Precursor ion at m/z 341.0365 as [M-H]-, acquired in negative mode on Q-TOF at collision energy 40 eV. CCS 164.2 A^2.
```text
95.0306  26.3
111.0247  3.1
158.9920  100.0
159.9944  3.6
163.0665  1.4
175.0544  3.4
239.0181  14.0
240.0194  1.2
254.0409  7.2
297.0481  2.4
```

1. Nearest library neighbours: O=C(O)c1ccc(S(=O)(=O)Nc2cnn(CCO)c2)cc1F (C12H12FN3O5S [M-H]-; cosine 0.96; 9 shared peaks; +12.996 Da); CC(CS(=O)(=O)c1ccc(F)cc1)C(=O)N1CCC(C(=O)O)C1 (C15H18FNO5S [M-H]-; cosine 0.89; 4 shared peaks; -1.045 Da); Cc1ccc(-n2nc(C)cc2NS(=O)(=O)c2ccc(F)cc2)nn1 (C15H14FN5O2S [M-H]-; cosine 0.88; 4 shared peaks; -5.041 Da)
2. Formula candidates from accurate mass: C12H11FN4O5S (+1.0 ppm), C15H8ClFN6O (+1.6 ppm), C14H8FN6O2P (+2.2 ppm), C15H11ClN6S (-4.9 ppm); 127 CHNOPSFCl formulas within 10 ppm
3. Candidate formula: C12H11FN4O5S
4. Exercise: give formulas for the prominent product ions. 254.0409 C10H9FN3O2S-, 158.9920 C6H4FO2S-, 95.0306 C6H4F-
5. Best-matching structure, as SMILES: NC(=O)Cn1cc(NS(=O)(=O)c2cc(F)cc(C(=O)O)c2)cn1
